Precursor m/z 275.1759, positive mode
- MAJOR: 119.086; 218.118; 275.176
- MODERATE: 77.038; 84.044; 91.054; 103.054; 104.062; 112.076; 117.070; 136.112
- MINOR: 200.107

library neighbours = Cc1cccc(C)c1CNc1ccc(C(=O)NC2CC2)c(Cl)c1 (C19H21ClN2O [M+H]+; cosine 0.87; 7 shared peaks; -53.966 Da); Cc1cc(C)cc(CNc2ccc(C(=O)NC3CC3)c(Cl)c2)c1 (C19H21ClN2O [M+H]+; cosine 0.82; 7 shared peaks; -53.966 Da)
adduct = [M+H]+
candidate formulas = C16H22N2O2 (+1.8 ppm), C13H23FN2O3 (-2.4 ppm), C11H22F4N2O (+6.6 ppm); 8 CHNOPSFCl formulas within 10 ppm
formula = C16H22N2O2
precursor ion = C16H23N2O2+
fragments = 218.118 C13H16NO2+, 119.086 C9H11+, 91.054 C7H7+
diagnostic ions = 91.054 = benzyl/tropylium; 77.038 = phenyl
groups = amide; lactam; benzene ring
smiles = C(Cc1cccc(C)c1)NC(=O)C1CC(=O)N(CC)C1
name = 1-ethyl-N-[2-(3-methylphenyl)ethyl]-5-oxopyrrolidine-3-carboxamide
instrument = Bruker timsTOF Pro 2
collision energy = stepped 20/40/60 eV
ccs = 159.9
